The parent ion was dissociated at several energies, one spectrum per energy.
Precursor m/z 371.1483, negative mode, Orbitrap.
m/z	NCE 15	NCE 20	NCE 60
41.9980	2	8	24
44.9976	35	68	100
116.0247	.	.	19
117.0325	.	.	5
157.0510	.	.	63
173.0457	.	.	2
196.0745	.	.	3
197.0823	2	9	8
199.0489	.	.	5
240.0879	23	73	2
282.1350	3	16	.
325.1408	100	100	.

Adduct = [M+HCOO]-
Fragments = 325.1408 C16H17N6O2-, 240.0879 C12H10N5O-, 116.0247 C6H2N3-, 41.9980 CNO-
Formula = C16H18N6O2
Smiles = CC(C)NC(=O)Cc1nnc2cc(-c3nc(C4CC4)no3)ccn12
Name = 2-[7-(3-CYCLOPROPYL-1,2,4-OXADIAZOL-5-YL)-[1,2,4]TRIAZOLO[4,3-A]PYRIDIN-3-YL]-N-(PROPAN-2-YL)ACETAMIDE
